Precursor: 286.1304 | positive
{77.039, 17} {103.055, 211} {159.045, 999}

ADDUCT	[M+H]+
FORMULA	C14H15N5O2
FRAGMENTS	159.045 C10H7O2+, 103.055 C8H7+
GROUPS	amide, benzene ring, furan
SMILES	Cc1cccc2cc(C(=O)NCCCc3nn[nH]n3)oc12
INSTRUMENT	Bruker timsTOF Pro 2
COLLISION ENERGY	40 eV
CCS	171.0
